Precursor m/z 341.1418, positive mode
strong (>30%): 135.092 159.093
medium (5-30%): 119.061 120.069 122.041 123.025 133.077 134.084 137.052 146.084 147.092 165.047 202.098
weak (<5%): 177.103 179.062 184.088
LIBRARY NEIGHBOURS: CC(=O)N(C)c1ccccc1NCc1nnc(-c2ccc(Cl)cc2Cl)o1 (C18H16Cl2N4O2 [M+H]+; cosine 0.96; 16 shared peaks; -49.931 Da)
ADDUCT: [M+H]+
FORMULA: C18H17FN4O2
GROUPS: amide; aniline nitrogen; benzene ring; aryl fluoride
SMILES: CC(=O)N(C)c1ccccc1NCc1nnc(-c2ccc(F)cc2)o1
INSTRUMENT: Bruker timsTOF Pro 2
COLLISION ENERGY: 40 eV
CCS: 179.4
